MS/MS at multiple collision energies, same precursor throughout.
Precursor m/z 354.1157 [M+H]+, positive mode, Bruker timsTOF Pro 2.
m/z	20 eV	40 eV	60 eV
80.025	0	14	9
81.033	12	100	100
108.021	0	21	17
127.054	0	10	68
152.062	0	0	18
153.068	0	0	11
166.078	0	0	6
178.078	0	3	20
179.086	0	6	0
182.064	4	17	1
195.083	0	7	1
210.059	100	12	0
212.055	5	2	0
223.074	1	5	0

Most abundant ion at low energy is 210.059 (C10H12NO2S+); at high energy it is 81.033 (C5H5O+).
Formula: C20H19NO3S
Smiles: O=C(c1ccc(COc2ccc3ccccc3c2)o1)N1CCSCC1
Name: 4-{5-[(naphthalen-2-yloxy)methyl]furan-2-carbonyl}thiomorpholine
